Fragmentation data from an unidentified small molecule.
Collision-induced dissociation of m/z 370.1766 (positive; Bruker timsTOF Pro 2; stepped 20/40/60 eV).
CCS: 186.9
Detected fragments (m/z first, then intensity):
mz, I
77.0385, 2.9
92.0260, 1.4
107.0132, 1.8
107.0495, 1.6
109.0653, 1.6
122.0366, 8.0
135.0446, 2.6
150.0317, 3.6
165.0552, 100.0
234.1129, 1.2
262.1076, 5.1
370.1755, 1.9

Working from [M+H]+: M = 370.1766 - 1.0073 = 369.1693 Da.
Q: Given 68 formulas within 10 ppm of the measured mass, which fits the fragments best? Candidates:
C13H23N9O2S -0.6 ppm, 100%
C20H23N3O4 +1.3 ppm, 100%
C17H24FN3O5 -1.8 ppm, 100%
Candidate C20H23N3O4 preferred (+1.3 ppm, RDBE 11); candidates such as C13H23N9O2S achieve the same coverage only with more heteroatom kinds.
Proposed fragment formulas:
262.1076 C14H16NO4+, loss of C6H8N2
165.0552 C9H9O3+, loss of C11H15N3O
Formula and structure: C20H23N3O4; COc1ccc(C(=O)N2CCCC2C(=O)NCc2cccnc2)c(OC)c1
